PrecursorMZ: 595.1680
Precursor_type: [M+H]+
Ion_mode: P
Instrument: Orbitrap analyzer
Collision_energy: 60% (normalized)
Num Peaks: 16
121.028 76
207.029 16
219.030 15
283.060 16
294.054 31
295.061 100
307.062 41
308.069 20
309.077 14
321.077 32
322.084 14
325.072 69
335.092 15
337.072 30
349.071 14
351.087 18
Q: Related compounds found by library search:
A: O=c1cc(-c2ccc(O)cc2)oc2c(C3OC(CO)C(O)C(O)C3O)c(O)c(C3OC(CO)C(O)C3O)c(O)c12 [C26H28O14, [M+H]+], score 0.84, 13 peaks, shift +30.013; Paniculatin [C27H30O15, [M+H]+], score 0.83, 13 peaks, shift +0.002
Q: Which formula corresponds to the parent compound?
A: C27H30O15
Q: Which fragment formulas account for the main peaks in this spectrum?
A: 325.072 C18H13O6+; 321.077 C19H13O5+; 307.062 C18H11O5+; 295.061 C17H11O5+; 294.054 C17H10O5+
Q: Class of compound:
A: Phenylpropanoids and polyketides > Flavonoids > Flavonoid glycosides
Q: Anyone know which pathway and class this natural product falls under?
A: Shikimates and Phenylpropanoids; Flavonoids
Q: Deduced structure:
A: O=c1cc(-c2ccc(O)cc2)oc2c(C3OC(CO)C(O)C(O)C3O)c(O)c(C3OC(CO)C(O)C(O)C3O)c(O)c12
Q: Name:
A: Vicenin 2
